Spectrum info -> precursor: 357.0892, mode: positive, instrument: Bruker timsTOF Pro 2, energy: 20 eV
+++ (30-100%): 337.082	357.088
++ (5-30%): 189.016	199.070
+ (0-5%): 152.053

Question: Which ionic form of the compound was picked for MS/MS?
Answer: [M+H]+
Question: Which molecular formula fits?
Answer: C16H15F3N2O2S
Question: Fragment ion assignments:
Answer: 337.082 C16H15F2N2O2S+, 189.016 C8H4F3O2+
Question: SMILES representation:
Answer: O=C(c1c(F)cccc1OC(F)F)N1CCC(c2nccs2)CC1
